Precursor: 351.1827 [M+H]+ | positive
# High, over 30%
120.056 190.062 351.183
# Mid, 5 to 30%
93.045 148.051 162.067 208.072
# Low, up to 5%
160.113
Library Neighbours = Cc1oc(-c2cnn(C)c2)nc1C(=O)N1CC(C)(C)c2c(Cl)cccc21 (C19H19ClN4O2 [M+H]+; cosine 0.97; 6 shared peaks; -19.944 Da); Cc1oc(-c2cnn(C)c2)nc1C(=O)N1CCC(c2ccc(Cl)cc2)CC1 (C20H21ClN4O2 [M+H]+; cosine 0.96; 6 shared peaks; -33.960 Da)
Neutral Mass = 350.1743
Formula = C20H22N4O2
Smiles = Cc1ccc2c(c1C)N(C(=O)c1nc(-c3cnn(C)c3)oc1C)CCC2
Instrument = Bruker timsTOF Pro 2
Collision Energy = stepped 20/40/60 eV
Ccs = 183.5
